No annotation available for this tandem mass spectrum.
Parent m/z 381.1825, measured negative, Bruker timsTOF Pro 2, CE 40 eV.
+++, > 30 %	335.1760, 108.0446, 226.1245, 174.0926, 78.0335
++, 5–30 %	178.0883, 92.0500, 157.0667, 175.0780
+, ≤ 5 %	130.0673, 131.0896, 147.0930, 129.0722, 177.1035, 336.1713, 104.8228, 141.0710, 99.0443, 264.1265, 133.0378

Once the [M+HCOO]- adduct is accounted for, M = 381.1825 - 44.9982 = 336.1843 Da.
Candidates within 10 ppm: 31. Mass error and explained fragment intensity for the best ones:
C12H26FN6O2P +1.2 ppm, 97%
C21H24N2O2 +1.5 ppm, 98%
C18H25FN2O3 -1.9 ppm, 99%
C11H25FN8OS -3.9 ppm, 96%
C14H21FN8O +6.1 ppm, 99%
Equal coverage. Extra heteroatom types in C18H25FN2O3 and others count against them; C21H24N2O2 stands (+1.5 ppm, RDBE 11).
Interpretation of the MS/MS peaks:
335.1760 C21H23N2O2-, loss of formic acid from the adduct (CH2O2)
226.1245 C15H16NO-, loss of C7H9NO3
174.0926 C11H12NO-, loss of C11H13NO3
108.0446 C6H6NO-, loss of C16H19NO3
78.0335 C5H4N-, loss of C17H21NO4
Explained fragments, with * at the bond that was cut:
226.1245 *CCCC(*)NC(=O)C1(Cc2ccccc2)CC1
174.0926 *NC(=O)C1(Cc2ccccc2)CC1
108.0446 *OC(*)c1ccncc1
78.0335 *c1ccncc1
The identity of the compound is O=C(NC1CCCOC1c1ccncc1)C1(Cc2ccccc2)CC1, formula C21H24N2O2.
